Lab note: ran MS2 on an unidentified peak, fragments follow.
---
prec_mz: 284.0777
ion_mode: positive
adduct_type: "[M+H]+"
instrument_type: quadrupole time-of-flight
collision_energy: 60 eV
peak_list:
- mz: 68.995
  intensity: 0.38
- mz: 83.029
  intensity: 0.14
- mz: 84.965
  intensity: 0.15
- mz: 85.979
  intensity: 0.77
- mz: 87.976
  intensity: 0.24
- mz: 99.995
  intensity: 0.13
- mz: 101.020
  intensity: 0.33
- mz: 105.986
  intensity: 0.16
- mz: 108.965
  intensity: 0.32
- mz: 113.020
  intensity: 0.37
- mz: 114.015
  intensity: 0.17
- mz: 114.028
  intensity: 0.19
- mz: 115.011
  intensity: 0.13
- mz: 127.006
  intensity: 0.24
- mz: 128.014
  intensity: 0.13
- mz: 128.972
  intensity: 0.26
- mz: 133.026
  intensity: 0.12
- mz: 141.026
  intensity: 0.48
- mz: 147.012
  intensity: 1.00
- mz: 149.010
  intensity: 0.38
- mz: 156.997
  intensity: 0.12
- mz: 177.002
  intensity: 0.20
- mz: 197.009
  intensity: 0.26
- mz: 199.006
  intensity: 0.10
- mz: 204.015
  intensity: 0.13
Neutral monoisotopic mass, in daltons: 283.0699. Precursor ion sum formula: C10H14ClF3N3O+. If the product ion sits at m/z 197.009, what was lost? C4H9NO. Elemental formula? C10H13ClF3N3O. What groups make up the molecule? amide; pyrazole; trifluoromethyl; aryl chloride. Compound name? 2-[4-chloro-5-methyl-3-(trifluoromethyl)-1H-pyrazol-1-yl]-N-propylacetamide. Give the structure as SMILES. FC(F)(F)c1nn(CC(=O)NCCC)c(C)c1Cl.
